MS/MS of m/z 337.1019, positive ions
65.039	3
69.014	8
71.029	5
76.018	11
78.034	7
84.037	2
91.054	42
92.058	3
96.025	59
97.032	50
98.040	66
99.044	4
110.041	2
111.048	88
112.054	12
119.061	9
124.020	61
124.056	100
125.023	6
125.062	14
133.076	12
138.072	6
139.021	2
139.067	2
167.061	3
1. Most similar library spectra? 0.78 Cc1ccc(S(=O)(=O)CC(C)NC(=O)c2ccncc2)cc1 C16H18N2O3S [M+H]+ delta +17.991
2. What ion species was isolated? [M+H]+
3. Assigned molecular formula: C16H17FN2O3S
4. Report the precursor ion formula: C16H18FN2O3S+
5. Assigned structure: Cc1ccc(S(=O)(=O)CC(C)NC(=O)c2ccncc2F)cc1
6. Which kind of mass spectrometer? Bruker timsTOF Pro 2
7. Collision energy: 60 eV
8. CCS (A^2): 183.2
